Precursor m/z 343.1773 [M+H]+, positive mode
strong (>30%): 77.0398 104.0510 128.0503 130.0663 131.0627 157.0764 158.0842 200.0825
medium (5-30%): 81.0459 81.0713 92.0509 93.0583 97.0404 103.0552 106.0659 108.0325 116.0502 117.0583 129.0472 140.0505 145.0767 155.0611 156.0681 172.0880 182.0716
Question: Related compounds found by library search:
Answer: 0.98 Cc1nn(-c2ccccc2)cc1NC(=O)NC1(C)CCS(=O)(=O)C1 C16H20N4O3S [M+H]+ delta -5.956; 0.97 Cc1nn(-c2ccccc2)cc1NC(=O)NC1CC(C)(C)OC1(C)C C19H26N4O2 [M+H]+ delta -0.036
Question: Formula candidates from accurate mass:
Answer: C18H22N4O3 (+2.4 ppm), C14H30O7S (-3.5 ppm), C11H19FN10O2 (+6.9 ppm), C11H27FN6OS2 (+8.3 ppm); 46 CHNOPSFCl formulas within 10 ppm
Question: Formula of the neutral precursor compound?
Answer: C18H22N4O3
Question: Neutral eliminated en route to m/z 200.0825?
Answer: C7H13NO2
Question: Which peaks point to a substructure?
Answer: 77.0398 = phenyl
Question: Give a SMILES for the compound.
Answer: Cc1nn(-c2ccccc2)cc1NC(=O)NC1CCC(C(=O)O)CC1
Question: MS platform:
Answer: Bruker timsTOF Pro 2
Question: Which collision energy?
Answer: 60 eV
Question: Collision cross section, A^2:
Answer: 193.6
